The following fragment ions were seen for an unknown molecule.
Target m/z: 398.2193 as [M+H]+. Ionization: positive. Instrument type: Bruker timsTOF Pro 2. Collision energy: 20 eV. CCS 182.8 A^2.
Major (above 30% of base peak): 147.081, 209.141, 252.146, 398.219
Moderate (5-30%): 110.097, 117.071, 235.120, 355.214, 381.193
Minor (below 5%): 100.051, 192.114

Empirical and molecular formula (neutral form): C21H27N5O3. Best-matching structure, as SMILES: Cn1c(C2C(C3CC3)CCN2C(=O)NCc2ccc3c(c2)COCC3)n[nH]c1=O.
